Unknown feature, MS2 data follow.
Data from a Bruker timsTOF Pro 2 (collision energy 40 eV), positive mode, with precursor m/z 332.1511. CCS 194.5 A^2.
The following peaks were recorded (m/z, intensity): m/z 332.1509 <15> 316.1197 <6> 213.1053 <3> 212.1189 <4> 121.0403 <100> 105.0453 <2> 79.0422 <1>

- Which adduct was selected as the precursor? [M+H]+
- Molecular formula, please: C19H17N5O
- In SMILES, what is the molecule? CC(C)c1cc(-c2nc(-c3ccncc3)no2)nn1-c1ccccc1
